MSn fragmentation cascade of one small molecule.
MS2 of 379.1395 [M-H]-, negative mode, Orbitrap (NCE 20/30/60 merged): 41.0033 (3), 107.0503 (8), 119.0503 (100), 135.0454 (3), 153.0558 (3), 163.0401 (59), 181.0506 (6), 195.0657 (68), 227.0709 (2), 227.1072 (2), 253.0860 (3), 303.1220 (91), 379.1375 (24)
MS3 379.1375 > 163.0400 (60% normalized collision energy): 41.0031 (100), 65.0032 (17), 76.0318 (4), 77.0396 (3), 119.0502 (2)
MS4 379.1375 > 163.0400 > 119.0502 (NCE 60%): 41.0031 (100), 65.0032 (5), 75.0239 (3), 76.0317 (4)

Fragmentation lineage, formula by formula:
C19H23O8- -(C10H16O5)-> C9H7O3- -(CO2)-> C8H7O-
State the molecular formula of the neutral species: C19H24O8. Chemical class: Benzene and substituted derivatives / Benzoic acids and derivatives. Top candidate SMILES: COC(=O)c1c(C)cc(O)c(C)c1OC1C(=O)C(C)=C(O)C(O)C1(C)OC. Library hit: methyl 2-(4,5-dihydroxy-6-methoxy-3,6-dimethyl-2-oxocyclohex-3-en-1-yl)oxy-4-hydroxy-3,6-dimethylbenzoate. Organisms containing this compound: Penicillium roseopurpureum.
